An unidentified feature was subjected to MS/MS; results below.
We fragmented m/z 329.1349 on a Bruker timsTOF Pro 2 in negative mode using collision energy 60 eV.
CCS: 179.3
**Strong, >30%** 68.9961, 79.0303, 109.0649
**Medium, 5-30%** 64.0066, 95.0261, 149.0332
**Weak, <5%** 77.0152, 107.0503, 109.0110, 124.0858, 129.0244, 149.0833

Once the [M-H]- adduct is accounted for, M = 329.1349 + 1.0073 = 330.1422 Da.
Mass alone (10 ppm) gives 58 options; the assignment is C13H17F3N6O, error +1.8 ppm, RDBE 7.
Peak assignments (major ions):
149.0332 C5H4F3N2-, loss of C8H12N4O
79.0303 C4H3N2-, loss of C9H13F3N4O
68.9961 CF3-, loss of C12H16N6O
Which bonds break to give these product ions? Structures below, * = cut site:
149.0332 *c1cc(C(F)(F)F)nn1C
68.9961 *C(F)(F)F
Final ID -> CCc1nn(C)cc1NC(=O)NCc1cc(C(F)(F)F)nn1C | C13H17F3N6O
